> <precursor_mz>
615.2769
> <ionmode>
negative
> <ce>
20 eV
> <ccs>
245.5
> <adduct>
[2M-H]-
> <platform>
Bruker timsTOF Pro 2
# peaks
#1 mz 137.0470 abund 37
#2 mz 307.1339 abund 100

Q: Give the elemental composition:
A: C13H20N6OS
Q: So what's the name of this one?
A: 3-(5-ethyl-4-propyl-1,3-thiazol-2-yl)-1-[2-(4H-1,2,4-triazol-3-yl)ethyl]urea
Q: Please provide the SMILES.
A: CCCc1nc(NC(=O)NCCc2nnc[nH]2)sc1CC
